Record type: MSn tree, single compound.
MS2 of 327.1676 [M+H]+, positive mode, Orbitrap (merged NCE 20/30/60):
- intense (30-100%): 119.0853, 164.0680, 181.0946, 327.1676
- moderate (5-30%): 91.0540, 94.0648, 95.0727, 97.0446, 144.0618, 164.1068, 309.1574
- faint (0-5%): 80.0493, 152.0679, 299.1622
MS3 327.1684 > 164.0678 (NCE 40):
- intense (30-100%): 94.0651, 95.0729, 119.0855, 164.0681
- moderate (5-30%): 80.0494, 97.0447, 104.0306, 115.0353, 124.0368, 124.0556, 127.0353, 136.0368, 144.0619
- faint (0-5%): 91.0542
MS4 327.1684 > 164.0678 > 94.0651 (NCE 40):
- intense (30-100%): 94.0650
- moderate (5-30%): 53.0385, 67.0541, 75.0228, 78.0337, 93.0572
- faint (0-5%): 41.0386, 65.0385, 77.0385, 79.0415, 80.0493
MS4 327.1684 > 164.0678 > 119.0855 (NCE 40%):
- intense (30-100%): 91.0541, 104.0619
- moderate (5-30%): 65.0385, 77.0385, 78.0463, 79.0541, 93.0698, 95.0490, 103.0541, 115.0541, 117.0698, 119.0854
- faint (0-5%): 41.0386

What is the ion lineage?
C17H22F3N2O+ -(C10H13NO)-> C7H9F3N+ -(CHF3)-> C6H8N+
formula	C17H21F3N2O
smiles	c1cc(CC)cc(CC(=O)NCC23CNCC2(C(F)(F)F)C3)c1
